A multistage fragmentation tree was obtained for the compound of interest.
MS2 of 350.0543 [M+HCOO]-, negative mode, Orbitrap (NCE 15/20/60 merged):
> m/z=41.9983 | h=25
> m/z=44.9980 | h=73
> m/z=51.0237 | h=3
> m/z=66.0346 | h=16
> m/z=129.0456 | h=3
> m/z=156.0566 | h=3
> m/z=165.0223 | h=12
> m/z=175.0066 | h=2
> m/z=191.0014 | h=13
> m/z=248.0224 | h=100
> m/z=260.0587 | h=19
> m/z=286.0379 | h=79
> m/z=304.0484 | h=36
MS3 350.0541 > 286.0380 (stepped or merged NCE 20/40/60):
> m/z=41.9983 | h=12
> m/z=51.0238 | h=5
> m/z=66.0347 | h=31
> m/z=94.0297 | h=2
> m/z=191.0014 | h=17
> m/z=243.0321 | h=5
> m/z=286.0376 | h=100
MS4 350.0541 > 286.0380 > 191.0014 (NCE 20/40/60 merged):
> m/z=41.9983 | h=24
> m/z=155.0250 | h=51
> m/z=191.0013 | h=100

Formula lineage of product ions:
C15H13ClN3O5- -(CH4O3)-> C14H9ClN3O2- -(C5H5NO)-> C9H4ClN2O-
Q: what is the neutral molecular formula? C14H12ClN3O3. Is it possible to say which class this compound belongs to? Imidazolidines. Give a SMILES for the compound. Cc1c(N2C(=O)C3C(O)CCN3C2=O)ccc(C#N)c1Cl.
